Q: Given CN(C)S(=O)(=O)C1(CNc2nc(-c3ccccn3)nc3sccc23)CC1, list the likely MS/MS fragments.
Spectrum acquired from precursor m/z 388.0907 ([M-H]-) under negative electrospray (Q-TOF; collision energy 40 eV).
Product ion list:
# abundant (>30%)
105.002	108.013
# less abundant (5-30%)
63.963	64.971	227.040	239.040
# low abundance (<5%)
107.992	148.044	388.089
